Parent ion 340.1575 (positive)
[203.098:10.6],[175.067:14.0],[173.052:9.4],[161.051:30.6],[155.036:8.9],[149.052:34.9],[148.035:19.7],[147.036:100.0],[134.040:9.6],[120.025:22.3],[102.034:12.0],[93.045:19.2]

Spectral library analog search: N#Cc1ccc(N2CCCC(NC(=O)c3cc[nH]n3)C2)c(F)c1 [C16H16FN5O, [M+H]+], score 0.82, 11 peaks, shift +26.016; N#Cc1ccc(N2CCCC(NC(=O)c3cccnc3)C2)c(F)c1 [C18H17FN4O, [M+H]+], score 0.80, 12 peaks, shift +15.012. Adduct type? [M+H]+. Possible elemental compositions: C20H22ClN3 (0.0 ppm), C15H19F2N5O2 (-1.3 ppm), C18H18FN5O (+2.0 ppm); 43 CHNOPSFCl formulas within 10 ppm. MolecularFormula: C18H18FN5O. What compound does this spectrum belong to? N-[1-(4-cyano-2-fluorophenyl)piperidin-3-yl]-5-methylpyrazine-2-carboxamide. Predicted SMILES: Cc1cnc(C(=O)NC2CCCN(c3ccc(C#N)cc3F)C2)cn1. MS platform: Bruker timsTOF Pro 2. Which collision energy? 60 eV. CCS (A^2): 183.4.
